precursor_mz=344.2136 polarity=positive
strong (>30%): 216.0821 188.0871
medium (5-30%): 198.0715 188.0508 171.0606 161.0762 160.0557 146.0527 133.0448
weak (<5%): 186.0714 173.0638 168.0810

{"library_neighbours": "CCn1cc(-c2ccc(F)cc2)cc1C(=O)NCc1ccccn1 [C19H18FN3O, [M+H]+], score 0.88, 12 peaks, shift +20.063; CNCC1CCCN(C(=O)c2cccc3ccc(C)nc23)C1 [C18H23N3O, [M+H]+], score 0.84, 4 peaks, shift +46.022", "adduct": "[M+H]+", "formula": "C20H26FN3O", "precursor_ion": "C20H27FN3O+", "smiles": "O=C(c1cc(-c2ccc(F)cc2)cn1CC)N1CCN(CCC)CC1", "name": "1-[1-ETHYL-4-(4-FLUOROPHENYL)-1H-PYRROLE-2-CARBONYL]-4-PROPYLPIPERAZINE", "instrument": "Orbitrap ID-X", "collision_energy": "NCE 60%"}
